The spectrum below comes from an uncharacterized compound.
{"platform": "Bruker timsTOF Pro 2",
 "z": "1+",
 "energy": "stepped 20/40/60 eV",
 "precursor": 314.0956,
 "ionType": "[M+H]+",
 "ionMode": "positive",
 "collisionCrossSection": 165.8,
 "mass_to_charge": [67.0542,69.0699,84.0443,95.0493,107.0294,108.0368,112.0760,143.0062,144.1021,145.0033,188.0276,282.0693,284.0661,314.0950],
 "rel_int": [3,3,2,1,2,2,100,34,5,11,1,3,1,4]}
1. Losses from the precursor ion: CH4O (methanol) to 282.0693
2. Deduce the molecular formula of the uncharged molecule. C15H17ClFNO3
3. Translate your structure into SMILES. C(C(=O)NC1CCC(C(=O)OC)C1)c1c(F)cccc1Cl
